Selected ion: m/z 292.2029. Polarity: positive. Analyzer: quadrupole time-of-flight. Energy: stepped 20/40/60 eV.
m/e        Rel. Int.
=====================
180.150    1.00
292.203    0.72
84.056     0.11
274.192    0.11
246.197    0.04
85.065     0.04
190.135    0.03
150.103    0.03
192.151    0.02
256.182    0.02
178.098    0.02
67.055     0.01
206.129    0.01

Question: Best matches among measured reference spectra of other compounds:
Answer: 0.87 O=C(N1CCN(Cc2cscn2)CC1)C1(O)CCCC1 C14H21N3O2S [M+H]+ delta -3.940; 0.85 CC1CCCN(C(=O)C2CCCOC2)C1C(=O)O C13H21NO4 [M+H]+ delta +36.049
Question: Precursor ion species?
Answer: [M+H]+
Question: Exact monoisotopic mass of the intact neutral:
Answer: 291.1947
Question: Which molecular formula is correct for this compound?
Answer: C16H25N3O2
Question: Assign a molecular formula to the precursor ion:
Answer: C16H26N3O2+
Question: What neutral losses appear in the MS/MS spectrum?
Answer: H2O (water) to 274.192
Question: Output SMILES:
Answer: C1(C(=O)Nc2cc(C3CCCCCC3)[nH]n2)CCOCC1
